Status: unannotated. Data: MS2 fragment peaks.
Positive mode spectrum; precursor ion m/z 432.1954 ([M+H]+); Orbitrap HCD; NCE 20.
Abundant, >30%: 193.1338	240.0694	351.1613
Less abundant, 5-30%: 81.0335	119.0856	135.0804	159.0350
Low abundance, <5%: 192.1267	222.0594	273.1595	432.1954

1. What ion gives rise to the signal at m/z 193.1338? C11H17N2O+
2. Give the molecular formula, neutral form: C22H29N3O4S
3. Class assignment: Ethers
4. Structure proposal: O=C(C[S+]([O-])Cc1ccco1)NCC=CCOc1cc(CN2CCCCC2)ccn1
5. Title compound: lafutidine
